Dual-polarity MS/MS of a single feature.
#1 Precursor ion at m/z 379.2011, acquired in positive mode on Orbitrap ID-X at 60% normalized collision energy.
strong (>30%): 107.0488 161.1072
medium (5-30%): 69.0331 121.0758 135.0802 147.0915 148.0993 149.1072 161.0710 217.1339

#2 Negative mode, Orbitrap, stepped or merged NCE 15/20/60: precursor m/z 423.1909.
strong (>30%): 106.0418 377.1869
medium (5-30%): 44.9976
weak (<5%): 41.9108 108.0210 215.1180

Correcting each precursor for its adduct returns 378.1938 from 379.2011 as [M+H]+, 378.1927 from 423.1909 as [M+HCOO]-.
- Neutral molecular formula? C23H26N2O3
- Interpreted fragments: from the [M+H]+ precursor, 161.1072 C10H13N2+, 149.1072 C9H13N2+, 135.0802 C9H11O+, 107.0488 C7H7O+, 69.0331 C4H5O+
- Molecular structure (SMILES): CCOc1ccc(CC(=O)Nc2ccc3c(c2)CCCN3C(=O)C2CC2)cc1
